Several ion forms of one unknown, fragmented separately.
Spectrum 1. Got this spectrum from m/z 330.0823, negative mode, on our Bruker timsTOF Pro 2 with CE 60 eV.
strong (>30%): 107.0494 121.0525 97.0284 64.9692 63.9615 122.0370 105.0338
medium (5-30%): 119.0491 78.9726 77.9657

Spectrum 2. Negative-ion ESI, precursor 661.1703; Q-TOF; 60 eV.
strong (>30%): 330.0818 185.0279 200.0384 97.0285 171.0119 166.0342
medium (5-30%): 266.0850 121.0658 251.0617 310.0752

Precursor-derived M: 331.0896 from 330.0823 as [M-H]-; 331.0888 from 661.1703 as [2M-H]-.
Molecular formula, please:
C14H18FNO5S
Note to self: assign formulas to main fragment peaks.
from the [2M-H]- precursor, 330.0818 C14H17FNO5S-, 185.0279 C8H9O3S-, 166.0342 C5H9FNO2S-, 121.0658 C8H9O-, 97.0285 C5H5O2-
What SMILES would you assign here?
c1(OC)ccc(C)cc1S(=O)(=O)N1CCC(C(F)C(=O)O)C1
